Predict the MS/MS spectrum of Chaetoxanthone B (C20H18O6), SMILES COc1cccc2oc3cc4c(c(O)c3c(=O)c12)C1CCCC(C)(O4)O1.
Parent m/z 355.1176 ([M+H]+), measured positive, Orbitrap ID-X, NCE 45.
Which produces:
ABUNDANT (30-100%): 271.0606 [C15H11O5+], 282.0529 [C16H10O5+], 297.0765 [C17H13O5+] | LESS ABUNDANT (5-30%): 269.0814 [C16H13O4+], 285.0766 [C16H13O5+] | LOW ABUNDANCE (0-5%): 254.0580 [C15H10O4+], 259.0606 [C14H11O5+], 281.0455 [C16H9O5+]
